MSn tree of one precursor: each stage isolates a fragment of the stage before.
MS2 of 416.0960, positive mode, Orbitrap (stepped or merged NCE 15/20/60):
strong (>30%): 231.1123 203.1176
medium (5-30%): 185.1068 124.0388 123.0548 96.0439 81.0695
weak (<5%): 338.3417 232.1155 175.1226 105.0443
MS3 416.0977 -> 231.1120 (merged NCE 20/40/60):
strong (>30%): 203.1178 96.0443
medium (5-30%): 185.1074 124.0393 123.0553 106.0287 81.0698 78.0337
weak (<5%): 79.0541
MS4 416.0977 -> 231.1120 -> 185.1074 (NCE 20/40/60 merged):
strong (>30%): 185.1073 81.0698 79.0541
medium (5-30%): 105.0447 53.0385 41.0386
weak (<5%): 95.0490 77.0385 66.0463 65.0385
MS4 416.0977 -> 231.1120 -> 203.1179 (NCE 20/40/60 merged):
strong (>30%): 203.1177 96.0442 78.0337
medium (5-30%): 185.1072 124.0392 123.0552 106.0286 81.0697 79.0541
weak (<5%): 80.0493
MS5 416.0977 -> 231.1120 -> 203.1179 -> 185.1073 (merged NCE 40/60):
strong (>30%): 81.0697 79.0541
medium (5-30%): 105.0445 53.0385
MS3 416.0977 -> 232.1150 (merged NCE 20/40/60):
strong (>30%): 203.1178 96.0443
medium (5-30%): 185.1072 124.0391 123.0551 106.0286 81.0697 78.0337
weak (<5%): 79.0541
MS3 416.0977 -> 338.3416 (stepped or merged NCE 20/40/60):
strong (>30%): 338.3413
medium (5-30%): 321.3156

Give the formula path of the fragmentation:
C20H23BrN3O2+ -(C7H8BrN)-> C13H15N2O2+ -(CH2O2)-> C12H13N2+
C20H23BrN3O2+ -(C7H8BrN)-> C13H15N2O2+ -(CO)-> C12H15N2O+ -(H2O)-> C12H13N2+
Question: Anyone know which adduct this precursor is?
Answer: [M+H]+
Question: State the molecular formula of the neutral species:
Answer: C20H22BrN3O2
Question: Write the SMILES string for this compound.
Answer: Cc1ccc(NC(=O)C2(NC(=O)c3ccccn3)CCCCC2)cc1Br
